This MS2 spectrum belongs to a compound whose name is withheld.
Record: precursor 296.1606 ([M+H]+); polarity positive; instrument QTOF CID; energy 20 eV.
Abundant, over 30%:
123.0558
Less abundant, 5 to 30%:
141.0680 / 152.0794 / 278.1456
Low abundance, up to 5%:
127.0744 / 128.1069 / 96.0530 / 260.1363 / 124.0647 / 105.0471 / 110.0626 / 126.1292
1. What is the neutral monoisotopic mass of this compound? 295.1532
2. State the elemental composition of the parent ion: C14H22N3O4+
3. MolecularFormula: C14H21N3O4
4. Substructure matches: carboxylic acid; amide; pyrazole
5. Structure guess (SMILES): CCn1cc(C(=O)NCC(C(=O)O)C2CCOCC2)cn1
